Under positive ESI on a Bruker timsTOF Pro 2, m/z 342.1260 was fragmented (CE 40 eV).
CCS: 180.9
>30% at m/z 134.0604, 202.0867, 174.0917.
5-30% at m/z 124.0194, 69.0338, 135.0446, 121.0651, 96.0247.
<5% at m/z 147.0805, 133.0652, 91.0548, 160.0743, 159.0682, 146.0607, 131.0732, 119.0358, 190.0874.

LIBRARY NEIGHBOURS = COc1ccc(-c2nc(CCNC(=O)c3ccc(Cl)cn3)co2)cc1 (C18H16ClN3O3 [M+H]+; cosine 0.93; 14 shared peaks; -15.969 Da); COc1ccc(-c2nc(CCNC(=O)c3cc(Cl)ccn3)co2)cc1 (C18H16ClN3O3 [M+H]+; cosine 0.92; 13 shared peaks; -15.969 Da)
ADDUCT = [M+H]+
FORMULA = C18H16FN3O3
PRECURSOR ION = C18H17FN3O3+
FRAGMENTS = 202.0867 C12H12NO2+, 174.0917 C11H12NO+, 134.0604 C8H8NO+
SMILES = COc1ccc(-c2nc(CCNC(=O)c3cncc(F)c3)co2)cc1
